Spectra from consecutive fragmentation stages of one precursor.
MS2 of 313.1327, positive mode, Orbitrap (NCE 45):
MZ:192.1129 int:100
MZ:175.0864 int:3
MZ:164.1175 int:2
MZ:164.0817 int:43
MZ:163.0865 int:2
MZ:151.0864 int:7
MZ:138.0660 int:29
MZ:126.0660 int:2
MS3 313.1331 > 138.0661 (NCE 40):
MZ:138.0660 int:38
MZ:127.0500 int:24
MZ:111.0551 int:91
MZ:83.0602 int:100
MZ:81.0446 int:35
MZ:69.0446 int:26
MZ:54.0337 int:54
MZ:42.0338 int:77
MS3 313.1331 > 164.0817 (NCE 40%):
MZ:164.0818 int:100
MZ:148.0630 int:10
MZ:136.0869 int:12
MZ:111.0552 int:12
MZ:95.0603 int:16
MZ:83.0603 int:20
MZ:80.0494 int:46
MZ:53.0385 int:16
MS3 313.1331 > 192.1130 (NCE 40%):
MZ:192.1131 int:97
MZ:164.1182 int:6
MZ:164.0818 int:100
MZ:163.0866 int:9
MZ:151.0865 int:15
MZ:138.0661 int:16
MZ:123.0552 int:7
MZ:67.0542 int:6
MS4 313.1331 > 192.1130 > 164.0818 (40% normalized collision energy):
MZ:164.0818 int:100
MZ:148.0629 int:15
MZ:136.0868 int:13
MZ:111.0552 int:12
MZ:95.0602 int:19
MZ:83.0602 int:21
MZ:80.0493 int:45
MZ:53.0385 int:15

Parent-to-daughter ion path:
C13H21N4O3S+ -(C7H13NO2S)-> C6H8N3O+
C13H21N4O3S+ -(C5H11NO2S)-> C8H10N3O+
C13H21N4O3S+ -(C3H7NO2S)-> C10H14N3O+ -(C2H4)-> C8H10N3O+
Which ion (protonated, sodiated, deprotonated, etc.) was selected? [M+H]+
Formula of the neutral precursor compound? C13H20N4O3S
Give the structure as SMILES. Cn1ccnc(N2CCCC(NS(=O)(=O)C3CC3)C2)c1=O
